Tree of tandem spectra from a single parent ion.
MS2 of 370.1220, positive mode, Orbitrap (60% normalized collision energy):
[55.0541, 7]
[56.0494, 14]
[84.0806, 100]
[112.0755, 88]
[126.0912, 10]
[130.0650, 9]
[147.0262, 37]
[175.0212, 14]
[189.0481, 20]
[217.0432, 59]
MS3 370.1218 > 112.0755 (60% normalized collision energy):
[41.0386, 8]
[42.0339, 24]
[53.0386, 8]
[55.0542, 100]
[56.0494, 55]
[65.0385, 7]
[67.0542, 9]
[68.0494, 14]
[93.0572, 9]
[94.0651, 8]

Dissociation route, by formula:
C19H20N3O3S+ -(C13H10N2O2S)-> C6H10NO+
1. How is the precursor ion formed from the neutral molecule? [M+H]+
2. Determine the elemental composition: C19H19N3O3S
3. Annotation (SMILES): CC(=O)N1CCC(C(=O)Nc2nc(-c3cc4ccccc4o3)cs2)CC1
